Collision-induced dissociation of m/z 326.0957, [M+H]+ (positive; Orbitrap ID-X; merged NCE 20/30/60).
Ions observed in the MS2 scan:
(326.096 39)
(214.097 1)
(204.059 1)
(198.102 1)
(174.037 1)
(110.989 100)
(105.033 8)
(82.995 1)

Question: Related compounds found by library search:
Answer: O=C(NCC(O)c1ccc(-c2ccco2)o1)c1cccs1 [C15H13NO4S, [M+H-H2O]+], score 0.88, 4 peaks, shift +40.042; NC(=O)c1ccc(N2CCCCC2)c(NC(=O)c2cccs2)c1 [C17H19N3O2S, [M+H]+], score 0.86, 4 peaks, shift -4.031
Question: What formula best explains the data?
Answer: C17H15N3O2S
Question: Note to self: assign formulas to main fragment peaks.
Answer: 110.989 C5H3OS+
Question: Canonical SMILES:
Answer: O=C(c1ccsc1)N1CCC(c2noc(-c3ccccc3)n2)C1
